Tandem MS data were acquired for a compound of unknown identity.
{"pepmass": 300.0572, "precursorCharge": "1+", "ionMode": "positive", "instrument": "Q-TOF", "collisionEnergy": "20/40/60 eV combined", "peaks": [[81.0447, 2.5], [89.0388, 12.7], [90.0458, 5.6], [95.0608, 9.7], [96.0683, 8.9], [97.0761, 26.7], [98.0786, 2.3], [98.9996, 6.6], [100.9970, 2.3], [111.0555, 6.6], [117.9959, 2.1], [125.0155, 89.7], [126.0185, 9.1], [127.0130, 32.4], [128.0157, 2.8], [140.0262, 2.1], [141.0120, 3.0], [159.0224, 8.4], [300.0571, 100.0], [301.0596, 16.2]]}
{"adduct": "[M+H]+", "formula": "C12H14ClN3O2S", "groups": "sulfonamide; benzene ring; pyrazole; aryl chloride", "smiles": "c1ccc(CNS(=O)(=O)c2cn(C)nc2C)c(Cl)c1"}
